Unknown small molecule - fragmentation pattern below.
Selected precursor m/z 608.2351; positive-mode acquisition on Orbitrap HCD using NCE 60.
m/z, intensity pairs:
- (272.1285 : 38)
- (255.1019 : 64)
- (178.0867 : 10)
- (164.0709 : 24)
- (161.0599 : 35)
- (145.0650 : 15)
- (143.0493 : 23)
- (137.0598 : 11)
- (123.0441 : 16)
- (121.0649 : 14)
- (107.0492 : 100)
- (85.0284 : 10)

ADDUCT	[M+H]+
FORMULA	C29H37NO13
SMILES	CC(=O)N1CCc2ccc(O)c(OC3OC(COC4OCC(O)(CO)C4O)C(O)C(O)C3O)c2C1Cc1ccc(O)cc1
